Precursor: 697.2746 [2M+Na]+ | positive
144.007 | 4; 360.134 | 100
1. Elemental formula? C19H19N3O3
2. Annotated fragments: 144.007 C6H3NNaO2+
3. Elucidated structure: C1CN(C(=O)c2cccnc2O)CCC1C1C(=O)Nc2ccccc21
4. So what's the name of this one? 3-[1-(2-hydroxypyridine-3-carbonyl)piperidin-4-yl]-2,3-dihydro-1H-indol-2-one
5. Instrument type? Bruker timsTOF Pro 2
6. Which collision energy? 20/40/60 eV combined
7. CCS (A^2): 256.4
